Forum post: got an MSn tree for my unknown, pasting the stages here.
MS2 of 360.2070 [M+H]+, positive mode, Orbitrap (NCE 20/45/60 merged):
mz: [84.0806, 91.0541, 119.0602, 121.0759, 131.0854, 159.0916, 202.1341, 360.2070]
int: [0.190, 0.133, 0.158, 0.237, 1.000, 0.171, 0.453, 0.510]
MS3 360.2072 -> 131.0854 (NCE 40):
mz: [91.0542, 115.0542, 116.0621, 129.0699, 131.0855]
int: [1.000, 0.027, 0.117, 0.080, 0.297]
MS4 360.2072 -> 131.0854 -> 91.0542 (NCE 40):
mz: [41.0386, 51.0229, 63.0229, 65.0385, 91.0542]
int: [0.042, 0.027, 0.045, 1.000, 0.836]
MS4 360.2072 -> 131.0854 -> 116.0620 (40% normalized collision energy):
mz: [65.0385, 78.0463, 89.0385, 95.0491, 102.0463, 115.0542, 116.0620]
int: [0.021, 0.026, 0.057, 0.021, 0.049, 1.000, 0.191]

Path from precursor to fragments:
C23H26N3O+ -(C13H15N3O)-> C10H11+ -(C3H4)-> C7H7+
C23H26N3O+ -(C13H15N3O)-> C10H11+ -(CH3)-> C9H8+
Q: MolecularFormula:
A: C23H25N3O
Q: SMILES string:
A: O=C(C1CCCc2ccccc21)N1CCC(c2c[nH]c3ncccc23)CC1
Q: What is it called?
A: 4-{1H-pyrrolo[2,3-b]pyridin-3-yl}-1-(1,2,3,4-tetrahydronaphthalene-1-carbonyl)piperidine
